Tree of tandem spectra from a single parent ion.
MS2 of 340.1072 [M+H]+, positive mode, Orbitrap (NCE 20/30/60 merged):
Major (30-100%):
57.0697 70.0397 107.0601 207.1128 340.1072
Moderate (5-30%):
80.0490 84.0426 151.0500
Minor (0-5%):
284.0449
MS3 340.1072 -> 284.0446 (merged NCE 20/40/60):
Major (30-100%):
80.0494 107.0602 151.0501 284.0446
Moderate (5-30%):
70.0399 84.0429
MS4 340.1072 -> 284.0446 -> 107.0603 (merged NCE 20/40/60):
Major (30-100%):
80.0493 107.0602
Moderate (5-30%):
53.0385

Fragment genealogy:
C13H18N5O4S+ -(C4H8)-> C9H10N5O4S+
FORMULA	C13H17N5O4S
SMILES	CCCCOC(=O)Nc1ccc(S(=O)(=O)Nn2cnnc2)cc1
